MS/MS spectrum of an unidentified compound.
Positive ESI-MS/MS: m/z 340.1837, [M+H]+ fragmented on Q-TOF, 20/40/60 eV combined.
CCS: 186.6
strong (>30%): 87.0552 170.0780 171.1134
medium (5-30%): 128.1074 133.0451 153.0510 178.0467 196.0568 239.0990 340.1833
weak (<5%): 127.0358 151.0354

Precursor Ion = C17H24F2N3O2+
Formula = C17H23F2N3O2
Smiles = CC(C)(C)C(=O)NCCNC(=O)N1CCc2c(F)ccc(F)c2C1
Name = N-{2-[(5,8-difluoro-1,2,3,4-tetrahydroisoquinoline-2-carbonyl)amino]ethyl}-2,2-dimethylpropanamide
